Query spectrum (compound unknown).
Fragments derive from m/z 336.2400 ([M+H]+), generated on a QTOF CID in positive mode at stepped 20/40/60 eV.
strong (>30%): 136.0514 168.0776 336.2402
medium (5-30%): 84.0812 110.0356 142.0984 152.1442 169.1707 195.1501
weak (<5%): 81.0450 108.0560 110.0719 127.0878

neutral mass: 335.2321
formula: C17H29N5O2
smiles: COCCn1ccc(NC(=O)NC2CCN(C3CCCC3)CC2)n1
name: 1-(1-cyclopentylpiperidin-4-yl)-3-[1-(2-methoxyethyl)-1H-pyrazol-3-yl]urea
